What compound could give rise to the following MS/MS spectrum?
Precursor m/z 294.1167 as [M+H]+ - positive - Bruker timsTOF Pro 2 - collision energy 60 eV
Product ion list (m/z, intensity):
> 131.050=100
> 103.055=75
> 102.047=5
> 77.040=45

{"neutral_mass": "293.1086", "precursor_ion": "C15H20NO3S+", "fragments": "131.050 C9H7O+; 103.055 C8H7+; 77.040 C6H5+", "diagnostic_ions": "77.040 = phenyl", "formula": "C15H19NO3S", "rdbe": "7", "groups": "sulfone, tertiary amine, benzene ring, furan", "smiles": "CC1CCN(Cc2coc3ccccc23)CCS1(=O)=O", "name": "4-[(1-benzofuran-3-yl)methyl]-7-methyl-1lambda6,4-thiazepane-1,1-dione"}
